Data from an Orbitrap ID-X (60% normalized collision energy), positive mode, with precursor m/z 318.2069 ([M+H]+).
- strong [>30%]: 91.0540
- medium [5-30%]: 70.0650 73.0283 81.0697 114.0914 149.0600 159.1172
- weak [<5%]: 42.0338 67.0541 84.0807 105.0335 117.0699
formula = C19H27NO3
smiles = O=C(OCCN1CCOCC1)C1(c2ccccc2)CCCCC1
